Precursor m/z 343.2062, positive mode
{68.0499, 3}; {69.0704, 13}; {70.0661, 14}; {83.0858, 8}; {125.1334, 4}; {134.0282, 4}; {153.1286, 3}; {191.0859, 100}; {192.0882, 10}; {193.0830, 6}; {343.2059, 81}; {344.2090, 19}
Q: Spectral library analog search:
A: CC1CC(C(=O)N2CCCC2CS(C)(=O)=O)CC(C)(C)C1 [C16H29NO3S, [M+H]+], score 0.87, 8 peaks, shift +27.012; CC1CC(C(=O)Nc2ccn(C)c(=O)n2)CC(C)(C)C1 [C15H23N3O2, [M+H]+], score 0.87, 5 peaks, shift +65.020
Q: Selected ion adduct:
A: [M+H]+
Q: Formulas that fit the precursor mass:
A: C14H29ClF2N4O (-2.5 ppm), C17H30N2O3S (+3.5 ppm), C16H33Cl2FN2 (-4.6 ppm); 34 CHNOPSFCl formulas within 10 ppm
Q: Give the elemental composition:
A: C17H30N2O3S
Q: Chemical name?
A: N-cyclopropyl-1-[2-(3,3-dimethylcyclohexyl)acetyl]pyrrolidine-3-sulfonamide
Q: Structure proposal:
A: CC1(C)CCCC(CC(=O)N2CCC(S(=O)(=O)NC3CC3)C2)C1
Q: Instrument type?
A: Bruker timsTOF Pro 2
Q: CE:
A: stepped 20/40/60 eV
Q: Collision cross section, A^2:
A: 185.5
